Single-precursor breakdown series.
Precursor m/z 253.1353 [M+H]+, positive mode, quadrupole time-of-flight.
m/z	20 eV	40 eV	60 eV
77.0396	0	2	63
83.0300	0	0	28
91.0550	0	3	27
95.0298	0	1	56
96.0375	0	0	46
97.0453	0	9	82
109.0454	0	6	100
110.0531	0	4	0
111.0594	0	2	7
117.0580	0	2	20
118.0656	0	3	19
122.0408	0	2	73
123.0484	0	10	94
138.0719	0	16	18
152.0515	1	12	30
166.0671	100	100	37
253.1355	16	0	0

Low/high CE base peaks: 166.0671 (C9H9FNO+) / 109.0454 (C7H6F+).
{"fragments": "166.0671 C9H9FNO+, 152.0515 C8H7FNO+, 138.0719 C8H9FN+, 123.0484 C7H6FN+, 122.0408 C7H5FN+, 118.0656 C8H8N+, 109.0454 C7H6F+, 97.0453 C6H6F+", "formula": "C13H17FN2O2", "smiles": "CN(C)c1ccc(C(=O)NC2CC(O)C2)c(F)c1"}
